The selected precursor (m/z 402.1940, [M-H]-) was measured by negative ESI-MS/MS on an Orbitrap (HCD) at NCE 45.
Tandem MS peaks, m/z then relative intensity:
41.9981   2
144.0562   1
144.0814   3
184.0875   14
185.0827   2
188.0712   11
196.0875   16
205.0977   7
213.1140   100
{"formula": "C23H25N5O2", "diagnostic_ions": "41.9981 = cyanate", "smiles": "Cc1cc(C)cc(C(=O)NCC(=O)N2CCCC2c2nc(-c3ccccc3)n[nH]2)c1"}
